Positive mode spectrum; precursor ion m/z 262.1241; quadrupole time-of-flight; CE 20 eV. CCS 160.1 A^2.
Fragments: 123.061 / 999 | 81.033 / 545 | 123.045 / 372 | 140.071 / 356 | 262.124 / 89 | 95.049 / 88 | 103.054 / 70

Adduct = [M+H]+
Neutral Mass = 261.1165
Precursor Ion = C15H17FNO2+
Fragments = 140.071 C7H10NO2+, 123.061 C8H8F+, 123.045 C7H7O2+, 95.049 C6H7O+, 81.033 C5H5O+
Formula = C15H16FNO2
Rdbe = 8
Groups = amide; benzene ring; furan; aryl fluoride
Smiles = CC(NC(=O)CCc1ccco1)c1cccc(F)c1
